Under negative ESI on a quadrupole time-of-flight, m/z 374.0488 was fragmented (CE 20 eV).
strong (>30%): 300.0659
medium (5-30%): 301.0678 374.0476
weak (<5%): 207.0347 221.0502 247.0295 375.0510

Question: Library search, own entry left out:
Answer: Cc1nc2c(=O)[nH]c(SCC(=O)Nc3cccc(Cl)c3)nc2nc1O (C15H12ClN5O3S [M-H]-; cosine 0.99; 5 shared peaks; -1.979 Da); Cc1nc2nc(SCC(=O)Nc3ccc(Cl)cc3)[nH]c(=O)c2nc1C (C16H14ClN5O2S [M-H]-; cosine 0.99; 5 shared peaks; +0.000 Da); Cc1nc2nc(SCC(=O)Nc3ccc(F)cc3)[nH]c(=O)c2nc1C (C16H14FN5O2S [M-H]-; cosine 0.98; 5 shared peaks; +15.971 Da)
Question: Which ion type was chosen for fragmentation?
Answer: [M-H]-
Question: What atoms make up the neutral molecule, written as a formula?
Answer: C16H14ClN5O2S
Question: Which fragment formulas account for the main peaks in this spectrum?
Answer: 221.0502 C9H9N4OS-
Question: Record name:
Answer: N-(3-chlorophenyl)-2-[(6,7-dimethyl-4-oxo-3,4-dihydropteridin-2-yl)sulfanyl]acetamide
Question: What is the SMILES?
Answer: Cc1nc2nc(SCC(=O)Nc3cccc(Cl)c3)[nH]c(=O)c2nc1C
